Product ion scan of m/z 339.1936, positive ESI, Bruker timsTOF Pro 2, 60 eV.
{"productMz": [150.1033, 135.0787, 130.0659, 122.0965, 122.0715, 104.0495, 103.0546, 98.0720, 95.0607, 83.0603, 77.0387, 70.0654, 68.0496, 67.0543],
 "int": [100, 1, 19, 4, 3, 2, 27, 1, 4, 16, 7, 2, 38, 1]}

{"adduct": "[M+H]+", "formula": "C18H22N6O", "fragments": "150.1033 C8H12N3+, 130.0659 C9H8N+, 103.0546 C8H7+, 83.0603 C4H7N2+, 68.0496 C4H6N+", "smiles": "CCc1nc2n(n1)CCCC2NC(=O)NC(C)c1cccc(C#N)c1", "name": "1-[1-(3-cyanophenyl)ethyl]-3-{2-ethyl-5H,6H,7H,8H-[1,2,4]triazolo[1,5-a]pyridin-8-yl}urea"}
